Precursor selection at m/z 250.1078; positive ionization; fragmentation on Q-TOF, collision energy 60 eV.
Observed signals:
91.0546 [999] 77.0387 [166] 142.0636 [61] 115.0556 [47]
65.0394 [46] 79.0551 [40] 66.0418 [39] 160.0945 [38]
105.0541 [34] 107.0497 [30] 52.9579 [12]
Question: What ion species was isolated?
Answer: [M+H]+
Question: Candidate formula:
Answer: C13H15NO4
Question: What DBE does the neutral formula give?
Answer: 7
Question: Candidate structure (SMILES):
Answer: Cc1ccccc1OCC(=O)NC1(C(=O)O)CC1
